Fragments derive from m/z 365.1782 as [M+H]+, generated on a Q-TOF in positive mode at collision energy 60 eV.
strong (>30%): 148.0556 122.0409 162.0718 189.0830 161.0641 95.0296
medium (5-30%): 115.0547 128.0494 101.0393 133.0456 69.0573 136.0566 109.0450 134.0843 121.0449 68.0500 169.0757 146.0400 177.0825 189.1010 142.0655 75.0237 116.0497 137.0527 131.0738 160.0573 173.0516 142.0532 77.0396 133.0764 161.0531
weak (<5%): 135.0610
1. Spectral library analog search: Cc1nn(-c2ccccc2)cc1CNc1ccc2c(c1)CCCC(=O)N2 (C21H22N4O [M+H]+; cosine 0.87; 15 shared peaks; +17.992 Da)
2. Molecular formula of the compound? C21H21FN4O
3. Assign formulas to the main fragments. 189.0830 C11H10FN2+; 115.0547 C9H7+; 95.0296 C6H4F+
4. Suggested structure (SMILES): Cc1nn(-c2ccccc2F)cc1CNc1ccc2c(c1)CCCC(=O)N2
